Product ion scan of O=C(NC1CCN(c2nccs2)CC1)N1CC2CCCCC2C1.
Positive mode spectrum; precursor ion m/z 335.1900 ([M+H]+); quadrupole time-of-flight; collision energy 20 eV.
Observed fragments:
(126.128 38)
(152.107 11)
(167.064 2)
(210.070 100)
(335.190 78)
